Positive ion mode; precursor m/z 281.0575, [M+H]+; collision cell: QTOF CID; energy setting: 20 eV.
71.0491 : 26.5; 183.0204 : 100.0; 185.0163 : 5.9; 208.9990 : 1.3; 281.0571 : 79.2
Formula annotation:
C10H11F3N2O2S
Determine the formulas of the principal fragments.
183.0204 C5H6F3N2S+, 71.0491 C4H7O+
What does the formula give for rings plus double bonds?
5
Assigned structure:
Cc1nc(NC(=O)C2CCCO2)sc1C(F)(F)F
